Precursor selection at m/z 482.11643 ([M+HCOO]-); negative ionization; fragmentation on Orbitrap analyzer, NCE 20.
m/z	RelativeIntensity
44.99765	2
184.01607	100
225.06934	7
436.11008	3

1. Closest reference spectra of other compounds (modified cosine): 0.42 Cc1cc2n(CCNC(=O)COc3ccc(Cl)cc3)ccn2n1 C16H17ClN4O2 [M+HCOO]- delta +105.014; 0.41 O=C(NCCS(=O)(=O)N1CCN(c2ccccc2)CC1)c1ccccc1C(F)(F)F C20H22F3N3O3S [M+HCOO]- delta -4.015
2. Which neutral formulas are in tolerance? C20H24ClN3O4S (+1.4 ppm), C14H26ClF2N3O6S (-3.8 ppm), C26H16F5N (-4.7 ppm); 127 CHNOPSFCl formulas within 5 ppm
3. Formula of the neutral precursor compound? C20H24ClN3O4S
4. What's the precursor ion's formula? C21H25ClN3O6S-
5. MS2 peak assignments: 436.11008 C20H23ClN3O4S-
6. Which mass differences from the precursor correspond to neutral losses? CH2O2 (formic acid from the adduct) to 436.11008
7. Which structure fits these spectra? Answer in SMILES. O=C(COc1ccc(Cl)cc1)NCCS(=O)(=O)N1CCN(c2ccccc2)CC1
